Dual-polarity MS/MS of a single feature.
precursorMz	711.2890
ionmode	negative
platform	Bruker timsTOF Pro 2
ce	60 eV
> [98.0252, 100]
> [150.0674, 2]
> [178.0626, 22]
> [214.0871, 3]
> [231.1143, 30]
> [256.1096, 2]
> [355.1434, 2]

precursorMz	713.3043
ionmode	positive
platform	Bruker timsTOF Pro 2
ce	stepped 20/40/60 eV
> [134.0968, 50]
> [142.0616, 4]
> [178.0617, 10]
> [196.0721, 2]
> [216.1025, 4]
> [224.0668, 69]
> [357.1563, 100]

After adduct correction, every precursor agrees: 356.1481 from 711.2890 as [2M-H]-; 356.1485 from 713.3043 as [2M+H]+.
What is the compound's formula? C18H20N4O4
Major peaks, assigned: from the [2M-H]- precursor, 231.1143 C13H15N2O2-, 178.0626 C8H8N3O2-, 98.0252 C4H4NO2-
Identify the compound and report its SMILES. CCc1ccc(N2CC(C(=O)Nc3ccn(CC(=O)O)n3)CC2=O)cc1
